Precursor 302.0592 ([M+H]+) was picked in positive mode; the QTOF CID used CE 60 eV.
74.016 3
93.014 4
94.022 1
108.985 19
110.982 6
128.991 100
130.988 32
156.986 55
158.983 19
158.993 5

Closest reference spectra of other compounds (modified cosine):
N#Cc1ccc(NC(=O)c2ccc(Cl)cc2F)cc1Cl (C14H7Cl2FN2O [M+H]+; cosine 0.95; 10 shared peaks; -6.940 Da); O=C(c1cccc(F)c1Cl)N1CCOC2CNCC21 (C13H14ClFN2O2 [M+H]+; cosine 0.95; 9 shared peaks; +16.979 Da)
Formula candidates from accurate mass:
C13H13ClFNO4 (+0.7 ppm), C10H14ClF2NO5 (-3.1 ppm), C13H16ClNO3S (-6.7 ppm); 54 CHNOPSFCl formulas within 10 ppm
Elemental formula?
C13H13ClFNO4
Elemental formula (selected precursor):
C13H14ClFNO4+
What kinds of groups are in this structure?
carboxylic acid; amide; benzene ring; morpholine; aryl fluoride; aryl chloride
Substance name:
2-[4-(5-chloro-2-fluorobenzoyl)morpholin-2-yl]acetic acid
Structure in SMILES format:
O=C(O)CC1CN(C(=O)c2cc(Cl)ccc2F)CCO1
